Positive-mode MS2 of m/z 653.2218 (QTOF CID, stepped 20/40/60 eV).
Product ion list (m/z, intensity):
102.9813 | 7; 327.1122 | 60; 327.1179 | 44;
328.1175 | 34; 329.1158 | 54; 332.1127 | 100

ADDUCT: [2M+H]+
FORMULA: C15H20Cl2N4
GROUPS: secondary amine; benzene ring; aryl chloride
SMILES: CCCn1c(C)nnc1CNC(C)c1ccc(Cl)cc1Cl
